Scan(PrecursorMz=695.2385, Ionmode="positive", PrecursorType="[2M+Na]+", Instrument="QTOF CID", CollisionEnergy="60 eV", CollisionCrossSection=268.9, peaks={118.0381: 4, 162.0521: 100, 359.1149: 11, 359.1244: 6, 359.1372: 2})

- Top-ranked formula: C15H20N4O3S
- Compound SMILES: Cc1[nH]nc(C(N)=O)c1NS(=O)(=O)c1ccc(CC(C)C)cc1
